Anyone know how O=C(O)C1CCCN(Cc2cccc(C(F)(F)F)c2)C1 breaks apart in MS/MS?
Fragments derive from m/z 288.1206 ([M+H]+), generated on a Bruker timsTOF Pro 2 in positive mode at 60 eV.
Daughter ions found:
Dominant [>30%]: 109.046 / 159.042
Intermediate [5-30%]: 83.030 / 99.024 / 119.030 / 139.036
Minor [<5%]: 133.027
CCS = 165.3
